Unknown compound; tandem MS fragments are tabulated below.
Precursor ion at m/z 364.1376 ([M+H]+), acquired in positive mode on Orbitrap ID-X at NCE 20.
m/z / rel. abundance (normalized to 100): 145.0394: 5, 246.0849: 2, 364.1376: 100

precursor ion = C17H17F3N5O+
formula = C17H16F3N5O
smiles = C1CC(n2ccc(C(F)(F)F)n2)CCN1C(=O)c1cnc2ccccn12
